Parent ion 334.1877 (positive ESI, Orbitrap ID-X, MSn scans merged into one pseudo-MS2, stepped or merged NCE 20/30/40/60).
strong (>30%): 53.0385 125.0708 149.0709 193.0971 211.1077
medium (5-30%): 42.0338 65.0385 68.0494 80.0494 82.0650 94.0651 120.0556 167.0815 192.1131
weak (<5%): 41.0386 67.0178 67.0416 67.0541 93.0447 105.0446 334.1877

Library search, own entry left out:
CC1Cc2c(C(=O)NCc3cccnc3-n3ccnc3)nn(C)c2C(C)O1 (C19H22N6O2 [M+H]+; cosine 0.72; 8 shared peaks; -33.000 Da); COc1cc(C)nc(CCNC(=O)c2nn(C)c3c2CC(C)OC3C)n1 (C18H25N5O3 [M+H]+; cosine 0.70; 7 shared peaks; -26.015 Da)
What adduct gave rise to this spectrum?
[M+H]+
Mass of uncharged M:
333.1801
From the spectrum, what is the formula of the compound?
C16H23N5O3
Which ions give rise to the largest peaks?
193.0971 C10H13N2O2+, 192.1131 C10H14N3O+, 167.0815 C8H11N2O2+, 149.0709 C8H9N2O+, 125.0708 C6H9N2O+, 80.0494 C5H6N+, 68.0494 C4H6N+, 53.0385 C4H5+
What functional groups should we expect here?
amide, lactam, pyrazole
What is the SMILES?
CC1=NNC(=O)C1CCNC(=O)c1nn(C)c2c1CC(C)OC2C
